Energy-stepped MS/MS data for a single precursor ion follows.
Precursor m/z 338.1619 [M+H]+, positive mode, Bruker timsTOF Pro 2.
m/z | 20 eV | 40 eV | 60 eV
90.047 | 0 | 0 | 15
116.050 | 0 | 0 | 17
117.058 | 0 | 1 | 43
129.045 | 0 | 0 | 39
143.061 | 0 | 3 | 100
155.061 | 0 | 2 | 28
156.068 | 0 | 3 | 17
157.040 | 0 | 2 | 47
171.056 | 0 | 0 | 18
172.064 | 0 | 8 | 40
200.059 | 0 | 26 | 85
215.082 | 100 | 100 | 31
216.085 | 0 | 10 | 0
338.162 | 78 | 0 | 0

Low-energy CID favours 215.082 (C12H11N2O2+), whereas high-energy CID favours 143.061 (C9H7N2+).
fragments: 215.082 C12H11N2O2+; 200.059 C9H6N5O+; 172.064 C8H6N5+; 171.056 C10H7N2O+; 156.068 C10H8N2+; 155.061 C10H7N2+; 143.061 C9H7N2+; 90.047 C7H6+
formula: C18H19N5O2
smiles: COc1ccc(C)cc1-n1ccc(C(=O)N2CC(n3cccn3)C2)n1
